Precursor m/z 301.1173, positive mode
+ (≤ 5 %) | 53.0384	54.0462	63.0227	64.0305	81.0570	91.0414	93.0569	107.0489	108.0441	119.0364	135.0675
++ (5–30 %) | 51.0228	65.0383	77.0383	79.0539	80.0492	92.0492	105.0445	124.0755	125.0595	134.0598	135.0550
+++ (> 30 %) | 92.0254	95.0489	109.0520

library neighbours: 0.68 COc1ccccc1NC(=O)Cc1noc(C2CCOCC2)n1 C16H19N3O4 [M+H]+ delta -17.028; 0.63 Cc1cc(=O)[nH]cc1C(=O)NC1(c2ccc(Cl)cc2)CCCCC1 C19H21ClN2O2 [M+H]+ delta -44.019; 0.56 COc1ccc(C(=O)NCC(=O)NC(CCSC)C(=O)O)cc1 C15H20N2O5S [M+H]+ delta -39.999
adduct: [M+H]+
neutral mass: 300.1110
formula: C16H16N2O4
precursor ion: C16H17N2O4+
fragments: 109.0520 C6H7NO+, 95.0489 C6H7O+, 92.0254 C6H4O+, 80.0492 C5H6N+, 77.0383 C6H5+
smiles: COc1ccc(C=NOC(=O)Nc2ccccc2OC)cc1
instrument: Orbitrap ID-X
collision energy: NCE 60
